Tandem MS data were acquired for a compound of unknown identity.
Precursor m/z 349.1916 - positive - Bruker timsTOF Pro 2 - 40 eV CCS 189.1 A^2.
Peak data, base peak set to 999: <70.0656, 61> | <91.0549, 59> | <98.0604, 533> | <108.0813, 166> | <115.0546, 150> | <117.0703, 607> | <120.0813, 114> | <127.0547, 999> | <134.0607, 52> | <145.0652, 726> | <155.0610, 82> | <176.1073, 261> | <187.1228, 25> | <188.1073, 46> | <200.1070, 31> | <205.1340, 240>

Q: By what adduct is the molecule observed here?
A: [M+H]+
Q: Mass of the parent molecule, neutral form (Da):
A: 348.1838
Q: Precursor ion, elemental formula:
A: C22H25N2O2+
Q: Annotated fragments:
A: 205.1340 C12H17N2O+, 176.1073 C11H14NO+, 145.0652 C10H9O+, 127.0547 C10H7+, 117.0703 C9H9+, 115.0546 C9H7+, 108.0813 C7H10N+, 98.0604 C5H8NO+
Q: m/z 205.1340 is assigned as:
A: C12H17N2O+
Q: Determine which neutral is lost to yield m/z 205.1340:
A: C10H8O
Q: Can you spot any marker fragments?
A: 91.0549 = benzyl/tropylium, 70.0656 = pyrrolinium (proline/pyrrolidine immonium)
Q: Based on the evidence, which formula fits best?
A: C22H24N2O2
Q: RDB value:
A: 12
Q: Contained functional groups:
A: amide, benzene ring, pyrrolidine
Q: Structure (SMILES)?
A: CN(C(=O)C1CCN(C(=O)C2CC2c2ccccc2)C1)c1ccccc1
